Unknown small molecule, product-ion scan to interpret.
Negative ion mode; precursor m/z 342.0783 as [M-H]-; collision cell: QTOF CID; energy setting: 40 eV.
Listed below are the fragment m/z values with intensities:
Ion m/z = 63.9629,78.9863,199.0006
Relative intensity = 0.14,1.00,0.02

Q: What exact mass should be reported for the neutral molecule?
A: 343.0854
Q: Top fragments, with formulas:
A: 78.9863 CH3O2S-, 63.9629 O2S-
Q: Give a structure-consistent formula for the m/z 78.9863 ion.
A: CH3O2S-
Q: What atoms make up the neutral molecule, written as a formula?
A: C16H16F3NO2S
Q: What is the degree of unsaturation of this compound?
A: 8
Q: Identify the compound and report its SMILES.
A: CS(=O)(=O)Cc1ccccc1NCc1ccccc1C(F)(F)F
